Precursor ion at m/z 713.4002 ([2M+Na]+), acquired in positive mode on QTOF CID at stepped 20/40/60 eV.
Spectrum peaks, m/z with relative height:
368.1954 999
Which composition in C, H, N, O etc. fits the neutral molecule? C19H27N3O3.
